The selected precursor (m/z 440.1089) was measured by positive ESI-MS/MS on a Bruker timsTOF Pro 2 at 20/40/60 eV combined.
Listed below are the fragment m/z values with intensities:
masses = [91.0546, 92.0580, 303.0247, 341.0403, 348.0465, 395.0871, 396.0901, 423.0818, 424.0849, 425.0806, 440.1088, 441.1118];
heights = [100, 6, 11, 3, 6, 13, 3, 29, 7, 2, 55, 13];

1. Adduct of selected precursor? [M+H]+
2. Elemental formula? C21H22BrN5O
3. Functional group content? amide, aniline nitrogen, benzene ring, piperidine, aryl bromide
4. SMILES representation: NC(=O)C1CCN(c2nnc(-c3cccc(Br)c3)n2Cc2ccccc2)CC1
